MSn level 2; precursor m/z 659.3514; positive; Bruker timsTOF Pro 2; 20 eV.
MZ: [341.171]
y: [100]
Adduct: [2M+Na]+
Formula: C15H22N6O2
Fragments: 341.171 C15H22N6NaO2+
